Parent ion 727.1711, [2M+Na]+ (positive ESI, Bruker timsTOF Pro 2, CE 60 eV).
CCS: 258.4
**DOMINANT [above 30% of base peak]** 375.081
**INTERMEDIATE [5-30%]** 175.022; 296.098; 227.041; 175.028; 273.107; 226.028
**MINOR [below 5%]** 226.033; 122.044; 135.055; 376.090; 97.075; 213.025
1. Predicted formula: C16H20N2O3S2
2. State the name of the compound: 1-[3-(methanesulfonylmethyl)-1-benzothiophene-2-carbonyl]-3-methylpiperazine
3. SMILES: c1ccc2sc(C(=O)N3CCNC(C)C3)c(CS(C)(=O)=O)c2c1
